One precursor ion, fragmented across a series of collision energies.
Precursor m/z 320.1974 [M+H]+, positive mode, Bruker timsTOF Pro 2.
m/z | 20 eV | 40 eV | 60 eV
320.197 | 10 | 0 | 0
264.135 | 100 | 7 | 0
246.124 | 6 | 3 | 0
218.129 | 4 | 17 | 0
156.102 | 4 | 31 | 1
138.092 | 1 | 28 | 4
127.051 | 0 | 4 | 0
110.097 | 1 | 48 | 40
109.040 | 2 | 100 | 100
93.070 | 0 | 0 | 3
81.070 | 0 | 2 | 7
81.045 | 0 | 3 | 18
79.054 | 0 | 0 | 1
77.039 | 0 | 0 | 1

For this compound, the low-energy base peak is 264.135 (C13H18N3O3+) and the high-energy base peak is 109.040 (C5H5N2O+).
Q: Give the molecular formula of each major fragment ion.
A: 264.135 C13H18N3O3+; 218.129 C12H16N3O+; 156.102 C8H14NO2+; 138.092 C8H12NO+; 110.097 C7H12N+; 109.040 C5H5N2O+; 81.045 C4H5N2+
Q: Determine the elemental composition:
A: C17H25N3O3
Q: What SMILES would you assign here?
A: Cc1nc(C(=O)N2CC3CCCC3(C(=O)OC(C)(C)C)C2)c[nH]1
